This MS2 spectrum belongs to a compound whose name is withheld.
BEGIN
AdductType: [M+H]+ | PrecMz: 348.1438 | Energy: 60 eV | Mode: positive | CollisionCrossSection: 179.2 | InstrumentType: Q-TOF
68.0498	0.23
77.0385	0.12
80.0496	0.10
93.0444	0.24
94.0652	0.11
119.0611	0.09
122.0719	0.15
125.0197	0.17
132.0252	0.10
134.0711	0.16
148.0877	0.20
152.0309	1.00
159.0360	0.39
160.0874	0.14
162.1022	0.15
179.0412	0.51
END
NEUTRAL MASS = 347.1358
FRAGMENTS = 179.0412 C9H5F2N2+; 159.0360 C9H4FN2+; 152.0309 C8H4F2N+
DIAGNOSTIC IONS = 77.0385 = phenyl
FORMULA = C17H16F3N5
GROUPS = aniline nitrogen, nitrile, benzene ring, trifluoromethyl
SMILES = N#Cc1ccc(C(F)(F)F)c(NCc2nnc(C3CC3)n2C2CC2)c1
NAME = 3-{[(4,5-dicyclopropyl-4H-1,2,4-triazol-3-yl)methyl]amino}-4-(trifluoromethyl)benzonitrile
